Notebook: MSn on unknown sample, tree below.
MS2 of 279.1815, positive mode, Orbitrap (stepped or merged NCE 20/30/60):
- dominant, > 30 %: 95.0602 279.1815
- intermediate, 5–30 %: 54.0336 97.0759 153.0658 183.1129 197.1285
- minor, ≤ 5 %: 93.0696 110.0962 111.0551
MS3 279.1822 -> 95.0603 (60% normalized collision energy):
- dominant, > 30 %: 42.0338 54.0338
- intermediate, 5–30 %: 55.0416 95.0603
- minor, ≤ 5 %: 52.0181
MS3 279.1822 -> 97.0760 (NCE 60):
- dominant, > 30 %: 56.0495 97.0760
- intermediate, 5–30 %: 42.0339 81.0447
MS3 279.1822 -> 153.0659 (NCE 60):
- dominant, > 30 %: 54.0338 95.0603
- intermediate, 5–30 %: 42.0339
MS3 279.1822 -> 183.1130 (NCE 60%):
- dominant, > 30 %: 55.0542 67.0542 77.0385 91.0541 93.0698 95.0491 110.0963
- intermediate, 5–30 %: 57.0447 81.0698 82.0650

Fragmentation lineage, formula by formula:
C14H23N4O2+ -(C9H16N2O2)-> C5H7N2+
C14H23N4O2+ -(C9H14N2O2)-> C5H9N2+
C14H23N4O2+ -(C7H14N2)-> C7H9N2O2+
C14H23N4O2+ -(C5H8N2)-> C9H15N2O2+
Ionization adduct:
[M+H]+
Assigned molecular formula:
C14H22N4O2
Write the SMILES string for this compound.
C1CC2NCCC2(NC(=O)COCc2nccn2C)C1
